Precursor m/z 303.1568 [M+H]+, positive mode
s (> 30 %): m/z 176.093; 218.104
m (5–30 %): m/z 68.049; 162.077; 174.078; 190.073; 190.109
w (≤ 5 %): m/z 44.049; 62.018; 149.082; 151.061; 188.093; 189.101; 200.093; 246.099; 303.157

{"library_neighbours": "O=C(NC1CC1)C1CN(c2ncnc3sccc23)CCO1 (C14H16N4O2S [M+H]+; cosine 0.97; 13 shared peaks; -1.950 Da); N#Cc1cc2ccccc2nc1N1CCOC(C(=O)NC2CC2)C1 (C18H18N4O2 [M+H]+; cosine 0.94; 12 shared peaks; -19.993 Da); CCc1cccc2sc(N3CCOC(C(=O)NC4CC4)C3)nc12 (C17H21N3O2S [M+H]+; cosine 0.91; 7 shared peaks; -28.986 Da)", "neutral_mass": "302.1491", "formula": "C14H18N6O2", "smiles": "n1cnc2c(cnn2C)c1N1CCOC(C(=O)NC2CC2)C1", "instrument": "Orbitrap ID-X", "collision_energy": "NCE 45"}
